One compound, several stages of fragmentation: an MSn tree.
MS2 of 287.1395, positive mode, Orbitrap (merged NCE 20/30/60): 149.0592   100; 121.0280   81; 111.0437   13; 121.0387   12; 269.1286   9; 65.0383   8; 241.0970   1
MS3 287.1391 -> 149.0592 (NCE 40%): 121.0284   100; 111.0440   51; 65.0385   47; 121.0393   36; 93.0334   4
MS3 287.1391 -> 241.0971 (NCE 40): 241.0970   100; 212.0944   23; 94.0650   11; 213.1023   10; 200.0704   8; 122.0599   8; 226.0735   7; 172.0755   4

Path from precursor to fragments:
C16H19N2O3+ -(C7H10N2O)-> C9H9O2+
C16H19N2O3+ -(C2H6O)-> C14H13N2O2+
Ion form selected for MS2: [M+H]+
Which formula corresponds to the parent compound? C16H18N2O3
Q: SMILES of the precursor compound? CCOc1ccc(C(=O)Nc2c(C)ccn(C)c2=O)cc1
